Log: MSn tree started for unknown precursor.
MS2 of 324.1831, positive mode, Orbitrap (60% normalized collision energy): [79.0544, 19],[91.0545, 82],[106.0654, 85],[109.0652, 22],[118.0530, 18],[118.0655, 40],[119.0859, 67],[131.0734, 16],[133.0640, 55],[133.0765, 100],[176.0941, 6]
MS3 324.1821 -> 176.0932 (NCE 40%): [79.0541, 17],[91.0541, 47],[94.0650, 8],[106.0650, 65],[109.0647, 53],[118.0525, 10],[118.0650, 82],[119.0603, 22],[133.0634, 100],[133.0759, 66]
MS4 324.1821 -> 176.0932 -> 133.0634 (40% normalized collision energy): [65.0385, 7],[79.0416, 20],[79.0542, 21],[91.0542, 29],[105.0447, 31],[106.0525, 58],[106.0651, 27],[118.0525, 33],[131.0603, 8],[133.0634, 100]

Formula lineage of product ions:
C18H22N5O+ -(C10H12O)-> C8H10N5+ -(CH3N2)-> C7H7N3+
What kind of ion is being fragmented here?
[M+H]+
Molecular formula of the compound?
C18H21N5O
SMILES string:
Cc1ccc(-n2nnnc2NCC(O)c2cc(C)cc(C)c2)cc1
